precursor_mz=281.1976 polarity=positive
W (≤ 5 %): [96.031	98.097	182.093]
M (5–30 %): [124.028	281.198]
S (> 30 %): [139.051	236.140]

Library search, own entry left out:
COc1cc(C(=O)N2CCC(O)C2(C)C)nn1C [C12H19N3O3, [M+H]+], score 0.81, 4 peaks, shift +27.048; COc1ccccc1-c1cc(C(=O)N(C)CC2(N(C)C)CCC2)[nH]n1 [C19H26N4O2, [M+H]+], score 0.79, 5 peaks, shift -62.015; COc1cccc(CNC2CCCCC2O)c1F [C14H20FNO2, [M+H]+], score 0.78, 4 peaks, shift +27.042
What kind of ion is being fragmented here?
[M+H]+
Monoisotopic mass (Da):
280.1899
Formula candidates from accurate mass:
C14H24N4O2 (+1.4 ppm), C11H25FN4O3 (-2.7 ppm), C12H29N2O3P (-4.5 ppm), C13H29ClN2O2 (-5.1 ppm), C13H28O6 (+6.2 ppm); 6 CHNOPSFCl formulas within 10 ppm
Formula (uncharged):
C14H24N4O2
Major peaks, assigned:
236.140 C12H18N3O2+, 139.051 C6H7N2O2+, 124.028 C5H4N2O2+
In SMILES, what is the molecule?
CN(C)C1CCCN(C(=O)c2cc(OC)n(C)n2)CC1
MS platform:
Bruker timsTOF Pro 2
Collision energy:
20/40/60 eV combined
Collision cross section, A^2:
164.6
